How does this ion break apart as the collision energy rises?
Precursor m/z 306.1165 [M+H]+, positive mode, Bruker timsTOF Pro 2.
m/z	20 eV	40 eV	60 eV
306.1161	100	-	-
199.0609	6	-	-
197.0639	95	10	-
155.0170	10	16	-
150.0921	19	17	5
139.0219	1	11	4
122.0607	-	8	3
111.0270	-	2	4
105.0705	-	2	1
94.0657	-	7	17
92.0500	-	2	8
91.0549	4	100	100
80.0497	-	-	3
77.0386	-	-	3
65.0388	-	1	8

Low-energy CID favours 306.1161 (C16H20NO3S+), whereas high-energy CID favours 91.0549 (C7H7+).
fragments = 197.0639 C10H13O2S+; 155.0170 C7H7O2S+; 150.0921 C9H12NO+; 139.0219 C7H7OS+; 94.0657 C6H8N+; 91.0549 C7H7+
formula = C16H19NO3S
smiles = Cc1cccc(S(=O)(=O)CCCn2ccc(C)cc2=O)c1
name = 4-methyl-1-[3-(3-methylbenzenesulfonyl)propyl]-1,2-dihydropyridin-2-one
